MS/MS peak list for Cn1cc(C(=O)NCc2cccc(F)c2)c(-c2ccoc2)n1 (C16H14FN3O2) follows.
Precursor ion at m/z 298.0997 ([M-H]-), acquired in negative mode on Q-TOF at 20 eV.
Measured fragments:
147.0563: 17 "C8H7N2O-"
150.0356: 4 "C8H5FNO-"
189.0547: 100 "C9H7N3O2-"
270.1058: 3 "C15H13FN3O-"
278.0946: 3 "C16H12N3O2-"
298.1000: 27 "C16H13FN3O2-"
CCS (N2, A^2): 173.1
